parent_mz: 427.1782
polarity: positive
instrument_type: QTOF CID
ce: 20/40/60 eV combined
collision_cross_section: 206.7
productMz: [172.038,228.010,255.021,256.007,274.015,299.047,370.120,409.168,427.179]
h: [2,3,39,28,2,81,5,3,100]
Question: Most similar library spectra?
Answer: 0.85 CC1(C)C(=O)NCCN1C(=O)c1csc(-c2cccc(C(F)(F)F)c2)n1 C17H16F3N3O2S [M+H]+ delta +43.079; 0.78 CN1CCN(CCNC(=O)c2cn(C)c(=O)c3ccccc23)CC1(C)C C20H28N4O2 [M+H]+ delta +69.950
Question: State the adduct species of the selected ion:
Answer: [M+H]+
Question: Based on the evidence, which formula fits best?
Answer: C20H25F3N4OS
Question: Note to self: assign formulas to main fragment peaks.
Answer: 370.120 C17H19F3N3OS+; 299.047 C13H10F3N2OS+; 255.021 C11H6F3N2S+; 228.010 C10H5F3NS+
Question: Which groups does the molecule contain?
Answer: amide, tertiary amine, benzene ring, piperazine, thiazole, trifluoromethyl
Question: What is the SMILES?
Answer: CN1CCN(CCNC(=O)c2csc(-c3cccc(C(F)(F)F)c3)n2)CC1(C)C
